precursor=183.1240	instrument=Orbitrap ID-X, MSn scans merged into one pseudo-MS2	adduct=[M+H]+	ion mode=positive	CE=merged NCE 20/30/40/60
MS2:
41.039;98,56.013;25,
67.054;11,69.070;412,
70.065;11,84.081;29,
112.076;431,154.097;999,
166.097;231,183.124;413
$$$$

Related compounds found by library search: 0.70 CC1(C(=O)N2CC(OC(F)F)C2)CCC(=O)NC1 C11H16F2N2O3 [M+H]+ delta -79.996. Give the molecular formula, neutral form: C8H14N4O. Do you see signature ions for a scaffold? 84.081 = tetrahydropyridinium (piperidine type). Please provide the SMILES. NCc1nnc(N2CCCCC2)o1.
